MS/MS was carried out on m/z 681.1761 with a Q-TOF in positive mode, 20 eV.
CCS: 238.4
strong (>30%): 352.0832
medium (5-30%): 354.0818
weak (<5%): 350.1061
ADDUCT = [2M+Na]+
FORMULA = C17H16ClN3O2
RDBE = 11
